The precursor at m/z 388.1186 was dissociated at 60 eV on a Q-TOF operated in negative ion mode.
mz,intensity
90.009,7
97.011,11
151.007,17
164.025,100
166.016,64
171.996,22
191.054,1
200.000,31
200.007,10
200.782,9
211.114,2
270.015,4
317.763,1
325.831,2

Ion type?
[M-H]-
What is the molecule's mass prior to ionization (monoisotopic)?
389.1255
PRECURSOR_FORMULA:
C18H19ClN5O3-
Dominant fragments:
164.025 C10H2N3-; 90.009 C4N3-
Formula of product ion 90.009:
C4N3-
Loss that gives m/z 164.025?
C8H17ClN2O3
Molecular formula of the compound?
C18H20ClN5O3
From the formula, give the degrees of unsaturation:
11
Which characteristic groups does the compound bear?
nitrile; urea; benzene ring; morpholine; pyrazole; aryl chloride
2D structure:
CCOCC1CN(C(=O)Nc2ccn(-c3ccc(Cl)cc3C#N)n2)CCO1
